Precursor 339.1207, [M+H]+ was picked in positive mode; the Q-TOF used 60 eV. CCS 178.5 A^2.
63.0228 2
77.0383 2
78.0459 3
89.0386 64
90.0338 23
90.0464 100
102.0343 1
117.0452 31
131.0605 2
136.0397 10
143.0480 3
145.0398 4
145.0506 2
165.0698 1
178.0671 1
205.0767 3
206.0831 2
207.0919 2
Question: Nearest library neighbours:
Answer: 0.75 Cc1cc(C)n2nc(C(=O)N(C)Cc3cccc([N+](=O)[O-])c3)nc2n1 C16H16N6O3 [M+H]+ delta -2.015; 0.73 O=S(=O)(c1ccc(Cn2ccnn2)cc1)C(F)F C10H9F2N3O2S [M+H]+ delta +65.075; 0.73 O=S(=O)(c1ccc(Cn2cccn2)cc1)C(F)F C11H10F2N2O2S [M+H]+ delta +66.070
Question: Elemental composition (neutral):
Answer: C16H14N6O3
Question: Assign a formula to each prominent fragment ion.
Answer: 136.0397 C7H6NO2+, 117.0452 C7H5N2+, 90.0464 C7H6+, 90.0338 C6H4N+, 89.0386 C7H5+
Question: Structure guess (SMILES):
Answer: c1c(C(=O)N(C)Cc2cccc([N+](=O)[O-])c2)cccc1-n1cnnn1
